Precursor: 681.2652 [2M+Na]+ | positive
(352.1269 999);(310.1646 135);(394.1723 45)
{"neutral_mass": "329.1376", "formula": "C17H19N3O4", "fragments": "352.1269 C17H19N3NaO4+", "instrument": "Bruker timsTOF Pro 2", "collision_energy": "40 eV", "ccs": "262.0"}
